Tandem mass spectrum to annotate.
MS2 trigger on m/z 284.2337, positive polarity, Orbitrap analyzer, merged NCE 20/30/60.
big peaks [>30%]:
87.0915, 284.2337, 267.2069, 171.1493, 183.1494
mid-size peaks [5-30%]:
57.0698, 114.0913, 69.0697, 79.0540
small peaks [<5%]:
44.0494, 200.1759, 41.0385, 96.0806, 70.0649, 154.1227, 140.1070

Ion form [M+H]+; neutral M computed as 284.2337 - 1.0073 = 283.2264.
Which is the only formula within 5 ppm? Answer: C15H29N3O2 (+1.6 ppm, RDBE 3).
Subformula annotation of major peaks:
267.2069 C15H27N2O2+, loss of ammonia (H3N)
183.1494 C10H19N2O+, loss of C5H11NO
171.1493 C9H19N2O+, loss of C6H11NO
114.0913 C6H12NO+, loss of C9H18N2O
87.0915 C4H11N2+, loss of C11H19NO2
79.0540 C6H7+, loss of C9H23N3O2
69.0697 C5H9+, loss of C10H21N3O2
57.0698 C4H9+, loss of C11H21N3O2; butyl cation
44.0494 C2H6N+, loss of C13H24N2O2
Parts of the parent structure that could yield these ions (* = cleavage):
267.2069 *CCCCCC(=O)N1CCN(C(=O)CC(C)C)CC1
171.1493 *N1CCN(C(=O)CC(C)C)CC1
114.0913 *C(=O)CCCCCN
87.0915 *N1CCN(*)CC1
Our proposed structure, CC(C)CC(=O)N1CCN(C(=O)CCCCCN)CC1, matches the formula C15H29N3O2.
